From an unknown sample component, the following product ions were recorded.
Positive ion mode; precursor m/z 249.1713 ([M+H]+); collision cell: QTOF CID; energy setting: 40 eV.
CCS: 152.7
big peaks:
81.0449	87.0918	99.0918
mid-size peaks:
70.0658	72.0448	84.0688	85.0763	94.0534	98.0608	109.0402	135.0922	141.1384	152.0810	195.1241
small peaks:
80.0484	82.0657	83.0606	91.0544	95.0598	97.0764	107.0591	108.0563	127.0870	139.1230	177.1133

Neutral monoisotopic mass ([M+H]+): 249.1713 - 1.0073 = 248.1640 Da
Filtering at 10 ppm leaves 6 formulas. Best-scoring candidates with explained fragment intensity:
C13H20N4O +1.3 ppm, 100%
C10H21FN4O2 -3.3 ppm, 54%
C11H25N2O2P -5.4 ppm, 50%
Best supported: C13H20N4O, mass error +1.3 ppm, RDBE 6.
Here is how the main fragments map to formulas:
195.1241 C9H15N4O+, loss of C4H6
152.0810 C7H10N3O+, loss of C6H11N
135.0922 C8H11N2+, loss of C5H10N2O
109.0402 C5H5N2O+, loss of C8H16N2
99.0918 C5H11N2+, loss of C8H10N2O
87.0918 C4H11N2+, loss of C9H10N2O
85.0763 C4H9N2+, loss of C9H12N2O
81.0449 C4H5N2+, loss of C9H16N2O
70.0658 C4H8N+, loss of C9H13N3O
ID: O=C(Cn1cccn1)N1CCN(CC2CC2)CC1  FORMULA: C13H20N4O
